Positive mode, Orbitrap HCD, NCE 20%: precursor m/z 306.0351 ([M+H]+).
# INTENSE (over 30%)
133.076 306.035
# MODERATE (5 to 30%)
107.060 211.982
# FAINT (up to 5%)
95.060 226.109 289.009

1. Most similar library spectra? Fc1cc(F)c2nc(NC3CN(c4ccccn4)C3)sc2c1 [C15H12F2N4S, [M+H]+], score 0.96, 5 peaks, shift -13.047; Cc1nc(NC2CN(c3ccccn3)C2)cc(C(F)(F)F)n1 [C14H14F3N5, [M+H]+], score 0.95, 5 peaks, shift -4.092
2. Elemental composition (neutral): C12H12BrN5
3. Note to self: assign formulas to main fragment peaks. 211.982 C7H7BrN3+; 133.076 C8H9N2+; 107.060 C6H7N2+; 95.060 C5H7N2+
4. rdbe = 9
5. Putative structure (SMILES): Brc1cnc(NC2CN(c3ccccn3)C2)nc1
6. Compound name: 5-bromo-n-[1-(pyridin-2-yl)azetidin-3-yl]pyrimidin-2-amine
